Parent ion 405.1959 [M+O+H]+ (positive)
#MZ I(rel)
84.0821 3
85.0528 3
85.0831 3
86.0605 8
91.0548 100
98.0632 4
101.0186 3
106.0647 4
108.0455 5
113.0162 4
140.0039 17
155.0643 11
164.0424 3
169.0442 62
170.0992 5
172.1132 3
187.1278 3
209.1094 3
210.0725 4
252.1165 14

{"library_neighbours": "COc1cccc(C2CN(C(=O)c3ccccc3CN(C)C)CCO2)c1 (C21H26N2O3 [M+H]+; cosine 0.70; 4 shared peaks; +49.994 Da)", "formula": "C20H28N4O2S", "fragments": "252.1165 C12H18N3OS+, 169.0442 C7H9N2OS+, 140.0039 C5H4N2OS+, 91.0548 C7H7+, 86.0605 C4H8NO+", "groups": "alcohol; tertiary amine; urea; benzene ring; pyrrolidine; thiazole", "smiles": "CCCc1cnc(NC(=O)N(C)CC2(O)CCN(Cc3ccccc3)C2)s1", "instrument": "Bruker timsTOF Pro 2", "collision_energy": "60 eV", "ccs": "203.2"}
